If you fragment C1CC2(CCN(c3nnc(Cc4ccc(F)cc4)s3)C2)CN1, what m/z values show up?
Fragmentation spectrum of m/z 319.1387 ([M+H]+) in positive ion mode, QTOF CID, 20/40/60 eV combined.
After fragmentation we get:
82.065 <2>, 94.066 <2>, 96.081 <3>, 109.045 <35>, 110.097 <9>, 193.023 <7>, 210.050 <5>, 222.050 <27>, 255.113 <5>, 290.113 <3>, 319.139 <100>
Ion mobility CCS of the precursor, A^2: 177.7
